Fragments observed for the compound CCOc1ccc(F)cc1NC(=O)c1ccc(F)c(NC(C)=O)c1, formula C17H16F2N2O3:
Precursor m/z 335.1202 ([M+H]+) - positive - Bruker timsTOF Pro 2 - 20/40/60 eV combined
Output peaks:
strong (>30%): 180.046 110.040
medium (5-30%): 138.035 90.034 152.051
weak (<5%): 83.029 160.041
Collision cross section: 176.0
